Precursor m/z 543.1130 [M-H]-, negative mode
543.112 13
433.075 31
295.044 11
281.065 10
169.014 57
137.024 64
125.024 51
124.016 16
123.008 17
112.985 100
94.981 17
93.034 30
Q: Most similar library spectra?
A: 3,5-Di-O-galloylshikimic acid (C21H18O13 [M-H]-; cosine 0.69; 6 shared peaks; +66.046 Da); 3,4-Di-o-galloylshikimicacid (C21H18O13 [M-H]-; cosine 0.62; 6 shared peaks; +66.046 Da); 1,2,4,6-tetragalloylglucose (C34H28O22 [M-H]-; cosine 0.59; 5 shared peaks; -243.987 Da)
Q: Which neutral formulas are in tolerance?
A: C30H22ClFN2O5 (+0.3 ppm), C23H22ClFN8O3S (-1.0 ppm), C23H27ClF6N2S2 (-1.0 ppm), C18H19F3N10O5S (-1.8 ppm), C26H24O13 (-2.6 ppm); 352 CHNOPSFCl formulas within 5 ppm
Q: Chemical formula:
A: C26H24O13
Q: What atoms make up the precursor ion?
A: C26H23O13-
Q: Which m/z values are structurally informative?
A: 169.014 = gallate
Q: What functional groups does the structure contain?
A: ester; phenol; alcohol; glycoside; benzene ring
Q: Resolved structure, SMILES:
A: O=C(OCC1OC(Oc2ccc(O)cc2)C(OC(=O)c2cc(O)c(O)c(O)c2)C(O)C1O)c1ccc(O)cc1
Q: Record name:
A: hyemaloside B
Q: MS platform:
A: Orbitrap ID-X
Q: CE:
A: stepped or merged NCE 20/30/60
